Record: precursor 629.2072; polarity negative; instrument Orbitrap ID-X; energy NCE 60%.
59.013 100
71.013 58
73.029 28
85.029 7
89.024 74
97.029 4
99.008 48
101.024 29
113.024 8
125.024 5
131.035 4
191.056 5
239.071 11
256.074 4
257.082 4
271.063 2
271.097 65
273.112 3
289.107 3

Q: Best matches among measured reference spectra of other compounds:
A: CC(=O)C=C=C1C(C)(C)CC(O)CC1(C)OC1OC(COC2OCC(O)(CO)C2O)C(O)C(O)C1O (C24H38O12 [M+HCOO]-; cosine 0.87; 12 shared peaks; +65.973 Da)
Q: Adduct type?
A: [M+HCOO]-
Q: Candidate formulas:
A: C22H36ClF2N6O6P (-0.1 ppm), C23H32ClF2N10O2P (-2.4 ppm), C27H36O14 (-2.6 ppm), C35H34ClFN2OS (+4.4 ppm), C24H37ClN8O3S2 (-4.9 ppm); 338 CHNOPSFCl formulas within 5 ppm
Q: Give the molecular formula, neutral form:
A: C27H36O14
Q: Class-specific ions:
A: 113.024 = hexuronic-acid or hexose ring fragment; 59.013 = acetate or sugar cross-ring ion
Q: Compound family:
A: Organoheterocyclic compounds / Benzopyrans
Q: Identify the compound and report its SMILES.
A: C(C)(C)(OC1OC(COC2OCC(O)(CO)C2O)C(O)C(O)C1O)C1Cc2c(cc3oc(C)cc(=O)c3c2OC)O1
